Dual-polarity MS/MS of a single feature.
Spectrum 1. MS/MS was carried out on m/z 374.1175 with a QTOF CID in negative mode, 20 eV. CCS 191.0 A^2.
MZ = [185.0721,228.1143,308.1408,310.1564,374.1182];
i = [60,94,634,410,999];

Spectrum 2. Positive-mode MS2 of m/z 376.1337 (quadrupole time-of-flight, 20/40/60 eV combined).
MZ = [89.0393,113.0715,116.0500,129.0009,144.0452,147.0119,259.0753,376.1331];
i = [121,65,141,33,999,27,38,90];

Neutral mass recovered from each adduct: 375.1248 from 374.1175 as [M-H]-, 375.1264 from 376.1337 as [M+H]+.
- MolecularFormula: C18H21N3O4S
- Which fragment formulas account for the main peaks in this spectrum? from the [M-H]- precursor, 310.1564 C18H20N3O2-; 308.1408 C18H18N3O2-; 228.1143 C13H14N3O-; 185.0721 C11H9N2O-
- Report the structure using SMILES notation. O=C(c1cc2ccccc2[nH]1)N1CCN(C(=O)C2CCS(=O)(=O)C2)CC1
